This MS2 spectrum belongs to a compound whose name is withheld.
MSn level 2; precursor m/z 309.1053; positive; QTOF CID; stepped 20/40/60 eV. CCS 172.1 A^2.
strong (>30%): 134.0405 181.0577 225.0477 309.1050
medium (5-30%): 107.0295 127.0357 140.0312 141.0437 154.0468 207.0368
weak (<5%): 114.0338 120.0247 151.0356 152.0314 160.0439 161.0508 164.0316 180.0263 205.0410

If [M+H]+ is correct, the neutral compound is 309.1053 - 1.0073 = 308.0980 Da.
Candidates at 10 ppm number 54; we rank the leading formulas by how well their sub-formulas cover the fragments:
C15H14F2N2O3 +2.5 ppm, 98%
C9H15F2N6O2P +5.9 ppm, 94%
C8H14F2N8OS +0.3 ppm, 75%
C10H20N4O3S2 +1.1 ppm, 74%
Looks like C15H14F2N2O3 is the answer: fragments fit, +2.5 ppm, RDBE 9.
Major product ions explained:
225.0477 C10H7F2N2O2+, loss of C5H8O
207.0368 C10H5F2N2O+, loss of C5H10O2
181.0577 C9H7F2N2+, loss of C6H8O3
141.0437 C9H5N2+, loss of C6H10F2O3
Structural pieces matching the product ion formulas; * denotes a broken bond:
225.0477 *OC(=O)c1c[nH]nc1-c1c(F)cccc1F
207.0368 *C(=O)c1c[nH]nc1-c1c(F)cccc1F
181.0577 *c1c[nH]nc1-c1c(F)cccc1F
Taken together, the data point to O=C(OC1CCOCC1)c1c[nH]nc1-c1c(F)cccc1F (C15H14F2N2O3).
